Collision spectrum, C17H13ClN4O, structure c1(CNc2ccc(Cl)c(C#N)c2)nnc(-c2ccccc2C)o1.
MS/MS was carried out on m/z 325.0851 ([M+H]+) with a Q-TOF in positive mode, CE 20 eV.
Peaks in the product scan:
mz_array = np.array([119.049, 161.072, 165.022, 325.086])
intensity_array = np.array([6, 100, 17, 18])
annotation = ["", "C9H9N2O+", "C8H6ClN2+", "C17H14ClN4O+"]
